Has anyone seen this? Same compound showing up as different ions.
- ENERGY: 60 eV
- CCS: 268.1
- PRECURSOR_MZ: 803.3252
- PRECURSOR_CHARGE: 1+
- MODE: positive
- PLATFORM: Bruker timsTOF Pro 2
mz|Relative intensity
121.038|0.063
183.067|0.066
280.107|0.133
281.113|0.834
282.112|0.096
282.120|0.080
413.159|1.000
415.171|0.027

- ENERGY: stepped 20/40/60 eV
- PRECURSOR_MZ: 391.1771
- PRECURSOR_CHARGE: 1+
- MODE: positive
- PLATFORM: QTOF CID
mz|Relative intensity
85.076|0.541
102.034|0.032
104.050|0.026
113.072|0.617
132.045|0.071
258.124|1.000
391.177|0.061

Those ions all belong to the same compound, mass 390.1680 from 803.3252 as [2M+Na]+; 390.1698 from 391.1771 as [M+H]+.
{"formula": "C22H22N4O3", "fragments": "from the [M+H]+ precursor, 258.124 C14H16N3O2+, 132.045 C8H6NO+, 113.072 C5H9N2O+, 102.034 C7H4N+, 85.076 C4H9N2+", "smiles": "N#Cc1cccc(OCCCN2CCNC(=O)C2Cc2nc3ccccc3o2)c1"}
